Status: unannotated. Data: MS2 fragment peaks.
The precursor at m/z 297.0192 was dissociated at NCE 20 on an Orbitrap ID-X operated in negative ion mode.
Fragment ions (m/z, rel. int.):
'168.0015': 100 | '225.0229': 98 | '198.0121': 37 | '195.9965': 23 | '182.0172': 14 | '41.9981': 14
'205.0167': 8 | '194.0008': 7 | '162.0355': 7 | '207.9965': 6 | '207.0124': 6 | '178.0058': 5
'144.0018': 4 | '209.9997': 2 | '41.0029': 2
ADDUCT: [M-H]-
FORMULA: C11H8ClFN4O3
SMILES: O=C(O)Cn1cc(C(=O)Nc2ccc(Cl)c(F)c2)nn1
